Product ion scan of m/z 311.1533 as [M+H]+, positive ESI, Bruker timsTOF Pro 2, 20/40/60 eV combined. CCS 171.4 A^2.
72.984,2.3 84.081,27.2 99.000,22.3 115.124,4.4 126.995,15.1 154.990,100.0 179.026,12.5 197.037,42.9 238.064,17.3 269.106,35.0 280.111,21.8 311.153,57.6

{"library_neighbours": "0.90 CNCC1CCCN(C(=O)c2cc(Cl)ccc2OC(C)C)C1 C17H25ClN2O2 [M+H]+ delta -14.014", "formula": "C16H23ClN2O2", "precursor_ion": "C16H24ClN2O2+", "fragments": "269.106 C13H18ClN2O2+; 197.037 C10H10ClO2+; 154.990 C7H4ClO2+", "diagnostic_ions": "84.081 = tetrahydropyridinium (piperidine type)", "smiles": "CNC1CCCN(C(=O)c2cc(Cl)ccc2OC(C)C)C1"}
